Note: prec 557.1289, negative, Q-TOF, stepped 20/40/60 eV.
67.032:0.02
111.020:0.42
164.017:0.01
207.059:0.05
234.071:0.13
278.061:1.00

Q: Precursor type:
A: [2M-H]-
Q: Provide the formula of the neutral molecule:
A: C12H13N3O3S
Q: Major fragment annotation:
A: 234.071 C11H12N3OS-, 111.020 C4H3N2O2-
Q: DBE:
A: 8
Q: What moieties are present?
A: carboxylic acid; amide; thiophene; imidazole
Q: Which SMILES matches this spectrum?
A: Cc1csc(C(=O)NCCn2cnc(C(=O)O)c2)c1
